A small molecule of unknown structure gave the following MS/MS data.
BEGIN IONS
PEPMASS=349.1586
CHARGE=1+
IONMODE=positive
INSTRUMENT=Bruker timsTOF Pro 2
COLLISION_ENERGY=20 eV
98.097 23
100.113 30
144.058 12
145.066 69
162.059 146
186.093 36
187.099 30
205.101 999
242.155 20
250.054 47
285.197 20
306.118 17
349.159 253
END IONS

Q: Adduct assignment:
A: [M+H]+
Q: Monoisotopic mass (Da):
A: 348.1508
Q: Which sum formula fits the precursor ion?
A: C18H25N2O3S+
Q: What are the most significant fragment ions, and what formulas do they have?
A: 250.054 C12H12NO3S+, 162.059 C6H12NO2S+, 145.066 C10H9O+
Q: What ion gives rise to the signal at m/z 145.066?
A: C10H9O+
Q: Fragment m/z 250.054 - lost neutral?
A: C6H13N
Q: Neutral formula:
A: C18H24N2O3S
Q: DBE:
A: 8
Q: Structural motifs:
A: sulfonamide; benzene ring
Q: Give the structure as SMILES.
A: O=S(=O)(NCCOc1cccc2ccccc12)N1CCCCCC1
